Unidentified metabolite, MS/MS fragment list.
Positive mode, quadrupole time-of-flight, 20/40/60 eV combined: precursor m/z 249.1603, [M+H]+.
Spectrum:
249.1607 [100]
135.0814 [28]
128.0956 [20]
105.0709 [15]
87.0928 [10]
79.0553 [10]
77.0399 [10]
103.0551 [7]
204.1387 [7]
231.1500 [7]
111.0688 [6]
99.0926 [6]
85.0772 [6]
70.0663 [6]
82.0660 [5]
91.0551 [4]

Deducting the [M+H]+ adduct from the precursor gives 249.1603 - 1.0073 = 248.1530 Da.
Within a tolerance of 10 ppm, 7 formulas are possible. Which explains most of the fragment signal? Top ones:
C7H20N8S -0.6 ppm, 30%
C14H20N2O2 +2.2 ppm, 100%
C11H21FN2O3 -2.4 ppm, 73%
C9H21ClN6 +5.6 ppm, 42%
C7H17FN8O +8.4 ppm, 97%
Parsimony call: C14H20N2O2 (+2.2 ppm, RDBE 6) beats C7H17FN8O, which covers the fragments equally but needs more heteroatom kinds.
The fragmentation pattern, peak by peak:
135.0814 C9H11O+, loss of C5H10N2O
128.0956 C6H12N2O+, loss of C8H9O
105.0709 C8H9+, loss of C6H12N2O2
87.0928 C4H11N2+, loss of C10H10O2
79.0553 C6H7+, loss of C8H14N2O2
Each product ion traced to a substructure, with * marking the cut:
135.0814 *COc1ccc(CC)cc1
128.0956 *CC(=O)N1CCC(N)C1
105.0709 *c1ccc(CC)cc1
87.0928 *N1CCC(N)C1
Identified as 1-[(3R)-3-aminopyrrolidin-1-yl]-2-(4-ethylphenoxy)ethan-1-one (C14H20N2O2); SMILES: CCc1ccc(OCC(=O)N2CCC(N)C2)cc1
